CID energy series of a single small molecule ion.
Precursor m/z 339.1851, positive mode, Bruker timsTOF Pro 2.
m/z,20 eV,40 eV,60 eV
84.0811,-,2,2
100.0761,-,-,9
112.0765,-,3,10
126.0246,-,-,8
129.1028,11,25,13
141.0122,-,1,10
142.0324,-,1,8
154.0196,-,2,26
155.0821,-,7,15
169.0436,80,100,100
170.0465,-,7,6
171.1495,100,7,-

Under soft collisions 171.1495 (C9H19N2O+) leads; under hard collisions 169.0436 (C7H9N2OS+) leads.
{"adduct": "[M+H]+", "fragments": "171.1495 C9H19N2O+; 169.0436 C7H9N2OS+; 155.0821 C7H11N2O2+; 154.0196 C6H6N2OS+; 141.0122 C5H5N2OS+; 129.1028 C6H13N2O+; 112.0765 C6H10NO+", "formula": "C16H26N4O2S", "smiles": "c1(CC)nc(NC(=O)N2CC(N3CCOCC3)CC2C)sc1C"}
